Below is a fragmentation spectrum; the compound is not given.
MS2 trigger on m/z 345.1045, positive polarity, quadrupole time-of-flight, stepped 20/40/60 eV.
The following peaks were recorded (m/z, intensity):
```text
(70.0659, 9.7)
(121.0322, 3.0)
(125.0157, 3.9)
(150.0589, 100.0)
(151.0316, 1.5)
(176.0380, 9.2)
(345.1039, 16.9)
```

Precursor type [M+H]+; M(neutral) = 345.1045 - 1.0073 = 344.0972 Da.
Formula: C15H21ClN2O3S, +3.1 ppm, RDBE 6 (one of 93 candidates at 10 ppm).
Going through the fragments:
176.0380 C6H10NO3S+, loss of C9H12ClN
150.0589 C5H12NO2S+, loss of C10H10ClNO
125.0157 C7H6Cl+, loss of C8H16N2O3S; chlorobenzyl
121.0322 C4H9O2S+, loss of C11H13ClN2O
70.0659 C4H8N+, loss of C11H14ClNO3S; pyrrolinium (proline/pyrrolidine immonium)
ID: CS(=O)(=O)C1CCN(C(=O)NCCCc2ccc(Cl)cc2)C1  FORMULA: C15H21ClN2O3S
